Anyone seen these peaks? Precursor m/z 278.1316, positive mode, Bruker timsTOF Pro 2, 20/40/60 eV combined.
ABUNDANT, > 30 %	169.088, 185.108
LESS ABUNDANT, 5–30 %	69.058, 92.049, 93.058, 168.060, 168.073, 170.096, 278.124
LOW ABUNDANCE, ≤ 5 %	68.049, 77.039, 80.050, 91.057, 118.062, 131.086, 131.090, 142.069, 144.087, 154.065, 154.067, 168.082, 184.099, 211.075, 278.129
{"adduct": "[M+H]+", "formula": "C14H19N3OS", "smiles": "Cc1cc(-c2csc(N3CCOCC3)n2)c(C)n1C"}
